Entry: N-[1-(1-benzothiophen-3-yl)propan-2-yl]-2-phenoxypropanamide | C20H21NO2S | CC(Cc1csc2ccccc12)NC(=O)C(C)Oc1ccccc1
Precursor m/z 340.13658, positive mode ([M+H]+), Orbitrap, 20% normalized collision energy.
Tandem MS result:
175.05759 <100>  121.06457 <31>  192.10187 <27>  44.04932 <19>
166.08615 <19>  340.13656 <7>  164.10699 <3>  147.02613 <2>
